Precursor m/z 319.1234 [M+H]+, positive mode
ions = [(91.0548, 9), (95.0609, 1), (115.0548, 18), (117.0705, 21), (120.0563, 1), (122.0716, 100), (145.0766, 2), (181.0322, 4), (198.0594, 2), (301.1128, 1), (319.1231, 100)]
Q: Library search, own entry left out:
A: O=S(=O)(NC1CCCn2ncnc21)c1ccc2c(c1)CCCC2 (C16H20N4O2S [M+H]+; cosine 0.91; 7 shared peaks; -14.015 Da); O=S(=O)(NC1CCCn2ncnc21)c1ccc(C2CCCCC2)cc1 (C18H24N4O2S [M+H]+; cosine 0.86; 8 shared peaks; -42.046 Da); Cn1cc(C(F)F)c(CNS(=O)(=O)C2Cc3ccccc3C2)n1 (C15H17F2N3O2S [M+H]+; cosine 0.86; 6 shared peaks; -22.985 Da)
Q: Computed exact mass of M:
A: 318.1150
Q: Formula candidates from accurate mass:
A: C15H18N4O2S (+3.4 ppm), C11H23FO7S (+4.0 ppm), C11H24ClFN2O3S (-6.0 ppm), C7H17ClF2N8O2 (+9.5 ppm); 57 CHNOPSFCl formulas within 10 ppm
Q: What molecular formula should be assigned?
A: C15H18N4O2S
Q: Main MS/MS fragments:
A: 181.0322 C9H9O2S+; 122.0716 C6H8N3+; 117.0705 C9H9+; 115.0548 C9H7+; 91.0548 C7H7+
Q: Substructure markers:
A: 91.0548 = benzyl/tropylium
Q: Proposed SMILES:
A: O=S(=O)(NC1CCCn2ncnc21)c1ccc2c(c1)CCC2
Q: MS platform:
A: Bruker timsTOF Pro 2
Q: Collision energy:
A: 20/40/60 eV combined
